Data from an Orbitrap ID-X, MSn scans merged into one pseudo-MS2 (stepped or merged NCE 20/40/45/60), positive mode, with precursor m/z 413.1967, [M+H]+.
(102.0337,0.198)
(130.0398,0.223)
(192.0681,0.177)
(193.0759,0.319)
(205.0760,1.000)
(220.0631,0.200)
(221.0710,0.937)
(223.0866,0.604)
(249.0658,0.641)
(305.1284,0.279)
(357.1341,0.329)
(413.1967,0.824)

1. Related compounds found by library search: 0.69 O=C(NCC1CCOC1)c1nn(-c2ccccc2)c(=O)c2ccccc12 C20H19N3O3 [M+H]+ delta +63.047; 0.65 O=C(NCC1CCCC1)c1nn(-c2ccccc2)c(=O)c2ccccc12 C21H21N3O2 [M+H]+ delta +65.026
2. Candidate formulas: C25H32OS2 (-0.1 ppm), C21H29FO7 (-0.7 ppm), C25H24N4O2 (-1.2 ppm), C24H28O6 (+2.0 ppm), C19H29ClN4O4 (+4.1 ppm); 55 CHNOPSFCl formulas within 5 ppm
3. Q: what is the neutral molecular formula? C25H24N4O2
4. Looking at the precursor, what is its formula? C25H25N4O2+
5. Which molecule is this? 4-[4-(2-METHYLPROPYL)-3-OXO-3,4-DIHYDROQUINOXALIN-2-YL]-N-[(PYRIDIN-4-YL)METHYL]BENZAMIDE
6. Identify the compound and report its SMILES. CC(C)Cn1c(=O)c(-c2ccc(C(=O)NCc3ccncc3)cc2)nc2ccccc21
